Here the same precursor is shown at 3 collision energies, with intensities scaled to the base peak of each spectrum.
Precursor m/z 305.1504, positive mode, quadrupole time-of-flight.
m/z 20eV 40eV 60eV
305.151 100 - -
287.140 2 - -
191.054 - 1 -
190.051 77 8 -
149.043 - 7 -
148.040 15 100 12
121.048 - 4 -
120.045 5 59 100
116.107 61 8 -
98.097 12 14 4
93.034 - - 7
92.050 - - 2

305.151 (C16H21N2O4+) is most intense at low collision energy but is overtaken by 120.045 (C7H6NO+) at high collision energy.
Which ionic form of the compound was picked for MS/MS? [M+H]+
Determine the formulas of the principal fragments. 190.051 C10H8NO3+, 148.040 C8H6NO2+, 120.045 C7H6NO+, 116.107 C6H14NO+, 98.097 C6H12N+
What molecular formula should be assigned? C16H20N2O4
Candidate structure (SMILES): CC1CN(C(=O)CC2Oc3ccccc3NC2=O)CCC1O
Proposed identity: 2-[2-(4-hydroxy-3-methylpiperidin-1-yl)-2-oxoethyl]-3,4-dihydro-2H-1,4-benzoxazin-3-one
